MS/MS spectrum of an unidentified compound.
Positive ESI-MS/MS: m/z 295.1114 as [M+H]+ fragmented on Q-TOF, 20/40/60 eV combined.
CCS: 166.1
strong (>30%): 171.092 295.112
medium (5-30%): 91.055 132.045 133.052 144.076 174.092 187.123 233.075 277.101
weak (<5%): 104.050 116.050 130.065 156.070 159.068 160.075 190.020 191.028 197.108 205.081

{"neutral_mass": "294.1038", "precursor_ion": "C14H19N2O3S+", "fragments": "277.101 C14H17N2O2S+, 233.075 C12H13N2OS+, 187.123 C12H15N2+, 171.092 C11H11N2+, 91.055 C7H7+", "diagnostic_ions": "91.055 = benzyl/tropylium", "formula": "C14H18N2O3S", "name": "2-({1-[4-(propan-2-yl)phenyl]-1H-imidazol-2-yl}sulfonyl)ethan-1-ol", "smiles": "CC(C)c1ccc(-n2ccnc2S(=O)(=O)CCO)cc1"}
